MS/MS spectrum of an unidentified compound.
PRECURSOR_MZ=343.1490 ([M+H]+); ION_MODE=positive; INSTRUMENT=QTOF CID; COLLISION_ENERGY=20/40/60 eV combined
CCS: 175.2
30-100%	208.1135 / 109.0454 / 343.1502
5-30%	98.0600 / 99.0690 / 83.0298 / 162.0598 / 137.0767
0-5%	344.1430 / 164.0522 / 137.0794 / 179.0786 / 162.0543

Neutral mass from [M+H]+: 343.1490 - 1.0073 = 342.1417 Da.
62 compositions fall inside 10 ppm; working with C16H23FN2O3S (+1.1 ppm; RDBE 6).
Identify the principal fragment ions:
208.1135 C12H15FNO+, loss of C4H9NO2S
162.0598 C6H12NO2S+, loss of C10H12FNO
137.0767 C9H10F+, loss of C7H14N2O3S
109.0454 C7H6F+, loss of C9H18N2O3S; fluorobenzyl
99.0690 C5H9NO+, loss of C11H15FNO2S
98.0600 C5H8NO+, loss of C11H16FNO2S
Which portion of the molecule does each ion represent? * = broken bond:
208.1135 *CCNC(=O)C(C)Cc1ccccc1F
162.0598 *CCN1CCS(=O)(=O)CC1
137.0767 *C(C)Cc1ccccc1F
109.0454 *Cc1ccccc1F
So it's CC(Cc1ccccc1F)C(=O)NCCN1CCS(=O)(=O)CC1, which fits C16H23FN2O3S.
